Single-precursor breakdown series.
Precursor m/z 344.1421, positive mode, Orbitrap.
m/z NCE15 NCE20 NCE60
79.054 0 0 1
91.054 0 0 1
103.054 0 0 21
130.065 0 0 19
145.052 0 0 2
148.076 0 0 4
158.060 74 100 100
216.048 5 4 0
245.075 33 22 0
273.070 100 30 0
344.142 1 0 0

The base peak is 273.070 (C14H13N2O2S+) when the collision energy is low and 158.060 (C10H8NO+) when it is high.
Adduct: [M+H]+
Formula: C18H21N3O2S
Smiles: Cc1cccc2cc(C(=O)N3CSCC3C(=O)NCC3CC3)[nH]c12
